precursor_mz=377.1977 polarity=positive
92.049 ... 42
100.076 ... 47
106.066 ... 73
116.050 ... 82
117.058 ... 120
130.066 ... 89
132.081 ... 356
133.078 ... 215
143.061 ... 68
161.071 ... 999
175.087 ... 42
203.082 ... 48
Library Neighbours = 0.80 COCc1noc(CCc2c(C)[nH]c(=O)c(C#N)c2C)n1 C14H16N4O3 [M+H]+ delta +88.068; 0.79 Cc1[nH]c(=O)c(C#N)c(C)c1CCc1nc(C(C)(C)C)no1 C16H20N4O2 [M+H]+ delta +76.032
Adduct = [M+H]+
Candidate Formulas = C17H27F3N4S (-1.1 ppm), C22H24N4O2 (+1.3 ppm), C14H25F5N4O2 (+1.7 ppm), C11H27ClF2N8O2 (-2.5 ppm), C13H30ClFN4O5 (+4.1 ppm); 71 CHNOPSFCl formulas within 10 ppm
Formula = C22H24N4O2
Fragments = 161.071 C9H9N2O+; 133.078 C8H9N2+; 132.081 C9H10N+
Smiles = Cc1[nH]c(=O)c(C#N)c(C)c1CCC(=O)NCCCn1ccc2ccccc21
Instrument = Bruker timsTOF Pro 2
Collision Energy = 60 eV
Ccs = 183.1
